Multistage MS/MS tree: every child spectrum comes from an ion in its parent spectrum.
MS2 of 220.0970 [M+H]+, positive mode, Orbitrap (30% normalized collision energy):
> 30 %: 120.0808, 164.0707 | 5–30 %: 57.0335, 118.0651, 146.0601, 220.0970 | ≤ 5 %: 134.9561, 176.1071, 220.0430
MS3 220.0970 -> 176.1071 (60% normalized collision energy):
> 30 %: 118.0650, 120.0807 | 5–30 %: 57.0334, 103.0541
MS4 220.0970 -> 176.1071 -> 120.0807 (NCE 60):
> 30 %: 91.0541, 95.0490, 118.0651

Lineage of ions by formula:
C12H14NO3+ -(CO2)-> C11H14NO+ -(C3H4O)-> C8H10N+
Chemical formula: C12H13NO3
Translate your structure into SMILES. O=C(CC)N1CCc2cc(C(=O)O)ccc21
Name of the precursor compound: 1-Propionylindoline-5-carboxylic acid
